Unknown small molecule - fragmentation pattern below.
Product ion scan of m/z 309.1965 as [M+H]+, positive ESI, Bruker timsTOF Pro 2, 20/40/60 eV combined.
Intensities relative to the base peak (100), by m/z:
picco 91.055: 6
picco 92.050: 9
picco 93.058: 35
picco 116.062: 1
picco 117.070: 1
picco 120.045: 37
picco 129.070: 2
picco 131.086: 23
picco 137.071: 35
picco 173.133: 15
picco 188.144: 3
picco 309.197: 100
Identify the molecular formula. C20H24N2O
Structure, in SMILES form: CC(C)c1ccc2c(c1)C(NC(=O)Cc1cccnc1)CCC2
